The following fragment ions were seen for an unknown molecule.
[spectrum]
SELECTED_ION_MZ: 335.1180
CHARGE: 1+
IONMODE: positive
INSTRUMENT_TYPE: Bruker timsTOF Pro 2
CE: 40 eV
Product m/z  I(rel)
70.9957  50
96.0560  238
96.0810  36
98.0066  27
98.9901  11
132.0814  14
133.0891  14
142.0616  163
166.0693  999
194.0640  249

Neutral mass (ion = [M+H]+): 335.1180 - 1.0073 = 334.1107 Da.
79 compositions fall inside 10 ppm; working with C15H18N4O3S (+2.3 ppm; RDBE 9).
Peak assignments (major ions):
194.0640 C10H12NOS+, loss of C5H7N3O2
166.0693 C9H12NS+, loss of C6H7N3O3
142.0616 C5H8N3O2+, loss of C10H11NOS
96.0560 C4H6N3+, loss of C11H13NO3S
The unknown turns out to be 2-{3-[2-(2-cyclopentyl-1,3-thiazol-4-yl)acetamido]-1H-pyrazol-1-yl}acetic acid; its formula is C15H18N4O3S and its SMILES is O=C(O)Cn1ccc(NC(=O)Cc2csc(C3CCCC3)n2)n1.
